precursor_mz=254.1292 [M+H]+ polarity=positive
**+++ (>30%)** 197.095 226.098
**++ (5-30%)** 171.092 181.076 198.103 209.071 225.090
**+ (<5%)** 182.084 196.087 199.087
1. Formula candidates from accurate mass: C7H17ClFN7 (+0.5 ppm), C15H15N3O (+1.6 ppm), C12H16FN3O2 (-2.9 ppm), C13H20NO2P (-4.9 ppm); 5 CHNOPSFCl formulas within 5 ppm
2. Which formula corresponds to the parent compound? C15H15N3O
3. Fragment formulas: 226.098 C13H12N3O+, 225.090 C13H11N3O+, 198.103 C12H12N3+
4. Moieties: aniline nitrogen, benzene ring, pyridine
5. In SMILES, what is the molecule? CCOc1ccc2nc3cc(N)ccc3c(N)c2c1
6. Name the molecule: Ethacridine
7. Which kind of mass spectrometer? Orbitrap ID-X
8. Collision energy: 60% (normalized)
